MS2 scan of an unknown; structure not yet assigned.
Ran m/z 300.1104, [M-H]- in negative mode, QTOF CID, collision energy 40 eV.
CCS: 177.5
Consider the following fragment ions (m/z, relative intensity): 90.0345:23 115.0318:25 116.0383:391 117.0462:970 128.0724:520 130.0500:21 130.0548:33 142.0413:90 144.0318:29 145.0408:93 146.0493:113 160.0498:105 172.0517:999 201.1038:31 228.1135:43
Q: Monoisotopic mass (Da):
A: 301.1175
Q: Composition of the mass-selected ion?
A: C14H14N5O3-
Q: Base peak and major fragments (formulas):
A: 128.0724 C6H10NO2-
Q: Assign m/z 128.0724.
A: C6H10NO2-
Q: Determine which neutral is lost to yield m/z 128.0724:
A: C8H4N4O
Q: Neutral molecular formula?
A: C14H15N5O3
Q: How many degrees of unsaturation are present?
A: 10
Q: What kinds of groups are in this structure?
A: carboxylic acid; amide; benzene ring; pyrrolidine
Q: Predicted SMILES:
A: CC1(C(=O)O)CCN(C(=O)c2ccc(-n3cnnn3)cc2)C1
